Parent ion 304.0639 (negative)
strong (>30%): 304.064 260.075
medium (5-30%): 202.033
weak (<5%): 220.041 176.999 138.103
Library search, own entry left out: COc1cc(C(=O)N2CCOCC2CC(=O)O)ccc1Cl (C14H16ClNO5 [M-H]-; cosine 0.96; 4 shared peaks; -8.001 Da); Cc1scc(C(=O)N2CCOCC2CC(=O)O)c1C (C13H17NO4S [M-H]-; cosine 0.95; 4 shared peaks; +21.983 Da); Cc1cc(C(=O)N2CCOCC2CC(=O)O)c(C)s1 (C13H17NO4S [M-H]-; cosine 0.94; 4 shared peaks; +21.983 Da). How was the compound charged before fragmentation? [M-H]-. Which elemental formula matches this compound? C15H15NO4S. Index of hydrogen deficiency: 9. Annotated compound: 2-[4-(1-benzothiophene-5-carbonyl)morpholin-3-yl]acetic acid. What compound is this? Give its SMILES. O=C(O)CC1COCCN1C(=O)c1ccc2sccc2c1. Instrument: Bruker timsTOF Pro 2. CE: 20 eV. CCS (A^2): 190.4.
